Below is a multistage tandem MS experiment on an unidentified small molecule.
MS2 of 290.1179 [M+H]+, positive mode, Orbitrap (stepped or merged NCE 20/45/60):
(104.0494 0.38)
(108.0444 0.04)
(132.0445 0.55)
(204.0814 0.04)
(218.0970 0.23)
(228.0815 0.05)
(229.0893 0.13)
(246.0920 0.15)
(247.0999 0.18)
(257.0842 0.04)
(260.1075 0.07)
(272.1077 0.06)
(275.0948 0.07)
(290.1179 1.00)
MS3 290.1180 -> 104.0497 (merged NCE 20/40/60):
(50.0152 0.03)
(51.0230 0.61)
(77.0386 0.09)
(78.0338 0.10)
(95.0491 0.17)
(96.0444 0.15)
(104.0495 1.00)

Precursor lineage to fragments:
C19H16NO2+ -(C12H10O2)-> C7H6N+
{"formula": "C19H15NO2", "smiles": "COc1ccc2cc(C(=O)C=Cc3cccnc3)ccc2c1"}
